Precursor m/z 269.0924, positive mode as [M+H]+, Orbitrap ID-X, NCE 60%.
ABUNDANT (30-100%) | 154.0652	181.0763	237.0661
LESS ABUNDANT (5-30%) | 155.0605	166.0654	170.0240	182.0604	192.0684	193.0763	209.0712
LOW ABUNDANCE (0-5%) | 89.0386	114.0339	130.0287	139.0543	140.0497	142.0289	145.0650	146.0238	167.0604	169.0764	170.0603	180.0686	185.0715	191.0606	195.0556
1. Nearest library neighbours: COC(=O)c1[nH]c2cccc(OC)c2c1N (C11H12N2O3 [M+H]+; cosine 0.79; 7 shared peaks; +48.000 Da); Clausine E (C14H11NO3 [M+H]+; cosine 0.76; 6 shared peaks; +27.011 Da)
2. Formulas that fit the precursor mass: C15H12N2O3 (+1.2 ppm), C8H12N8OS (-1.3 ppm), C12H13FN2O4 (-3.0 ppm), C10H13ClN6O (+4.4 ppm), C13H17O4P (-4.9 ppm); 15 CHNOPSFCl formulas within 5 ppm
3. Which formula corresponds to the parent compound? C15H12N2O3
4. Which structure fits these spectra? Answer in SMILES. COC(=O)c1[nH]c(=O)c2ccccc2c1-c1ccc[nH]1
